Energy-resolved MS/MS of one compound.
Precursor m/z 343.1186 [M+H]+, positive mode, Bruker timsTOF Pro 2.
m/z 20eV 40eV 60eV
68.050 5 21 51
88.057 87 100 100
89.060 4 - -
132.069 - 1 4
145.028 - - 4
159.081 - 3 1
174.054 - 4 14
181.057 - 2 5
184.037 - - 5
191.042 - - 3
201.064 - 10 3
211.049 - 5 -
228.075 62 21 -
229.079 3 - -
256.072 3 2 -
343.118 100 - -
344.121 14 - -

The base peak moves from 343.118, C15H15F4N4O+, at the lowest energy to 88.057, C4H7FN+, at the highest.
Formula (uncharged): C15H14F4N4O
What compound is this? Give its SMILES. O=C(Nc1cnn(-c2ccc(C(F)(F)F)cc2)c1)C1CC(F)CN1
